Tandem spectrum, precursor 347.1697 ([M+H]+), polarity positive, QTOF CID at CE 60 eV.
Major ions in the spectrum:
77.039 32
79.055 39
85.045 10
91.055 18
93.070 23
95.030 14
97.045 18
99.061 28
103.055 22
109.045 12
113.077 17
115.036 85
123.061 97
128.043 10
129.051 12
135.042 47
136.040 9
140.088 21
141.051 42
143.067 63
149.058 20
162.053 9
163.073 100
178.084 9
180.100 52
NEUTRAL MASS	346.1617
FORMULA	C15H21F3N4O2
RDBE	6
GROUPS	urea; pyrrolidine; trifluoromethyl
SMILES	CCC(NC(=O)N1CC2CCCC2(C(F)(F)F)C1)c1noc(C)n1
